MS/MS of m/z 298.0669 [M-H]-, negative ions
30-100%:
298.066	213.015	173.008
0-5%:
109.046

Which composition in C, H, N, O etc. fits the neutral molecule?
C12H14FN3O3S
Which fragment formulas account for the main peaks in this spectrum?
173.008 C7H6FO2S-
Resolved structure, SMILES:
n1nc(NS(=O)(=O)c2ccc(C)c(F)c2)oc1C(C)C
MS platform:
Bruker timsTOF Pro 2
Collision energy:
20 eV
Collision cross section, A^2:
167.7
